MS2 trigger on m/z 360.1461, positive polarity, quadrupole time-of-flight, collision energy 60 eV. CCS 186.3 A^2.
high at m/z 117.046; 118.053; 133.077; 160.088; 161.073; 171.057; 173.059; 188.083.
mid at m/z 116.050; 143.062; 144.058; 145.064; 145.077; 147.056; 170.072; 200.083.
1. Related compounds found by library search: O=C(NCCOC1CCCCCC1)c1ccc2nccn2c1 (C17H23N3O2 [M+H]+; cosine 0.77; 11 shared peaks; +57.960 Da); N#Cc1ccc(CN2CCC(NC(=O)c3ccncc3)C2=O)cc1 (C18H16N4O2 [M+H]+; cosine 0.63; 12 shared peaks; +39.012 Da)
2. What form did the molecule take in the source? [M+H]+
3. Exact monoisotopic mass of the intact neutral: 359.1382
4. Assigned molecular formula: C20H17N5O2
5. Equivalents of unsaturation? 15
6. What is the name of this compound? N-{1-[(4-cyanophenyl)methyl]-2-oxopyrrolidin-3-yl}imidazo[1,2-a]pyridine-6-carboxamide
7. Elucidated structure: N#Cc1ccc(CN2CCC(NC(=O)c3ccc4nccn4c3)C2=O)cc1
